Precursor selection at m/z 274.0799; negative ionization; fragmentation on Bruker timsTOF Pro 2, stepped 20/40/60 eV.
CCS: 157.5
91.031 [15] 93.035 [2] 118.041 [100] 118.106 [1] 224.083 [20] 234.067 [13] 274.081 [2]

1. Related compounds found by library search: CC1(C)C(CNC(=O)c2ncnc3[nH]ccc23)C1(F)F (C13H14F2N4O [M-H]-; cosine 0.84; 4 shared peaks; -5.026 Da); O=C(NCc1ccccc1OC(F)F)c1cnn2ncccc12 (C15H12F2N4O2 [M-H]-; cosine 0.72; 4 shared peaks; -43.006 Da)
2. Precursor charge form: [M-H]-
3. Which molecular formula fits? C14H11F2N3O
4. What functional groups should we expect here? nitrile, benzene ring, pyridine
5. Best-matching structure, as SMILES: N#Cc1ccc(NCc2ccccc2OC(F)F)nc1
